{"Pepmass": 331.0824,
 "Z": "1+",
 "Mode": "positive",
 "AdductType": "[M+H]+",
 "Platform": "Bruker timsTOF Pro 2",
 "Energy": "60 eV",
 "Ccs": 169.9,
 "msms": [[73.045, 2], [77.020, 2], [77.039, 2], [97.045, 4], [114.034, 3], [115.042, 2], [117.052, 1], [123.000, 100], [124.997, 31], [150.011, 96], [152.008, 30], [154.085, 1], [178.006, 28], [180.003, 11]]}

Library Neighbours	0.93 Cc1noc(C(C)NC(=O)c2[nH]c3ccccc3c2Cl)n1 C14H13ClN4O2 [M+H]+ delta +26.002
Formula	C15H14ClF3N2O
Fragments	178.006 C9H5ClNO+; 97.045 C6H6F+
Groups	amide, benzene ring, indole, trifluoromethyl, aryl chloride
Smiles	O=C(c1[nH]c2ccccc2c1Cl)N1CC(CCC(F)(F)F)C1
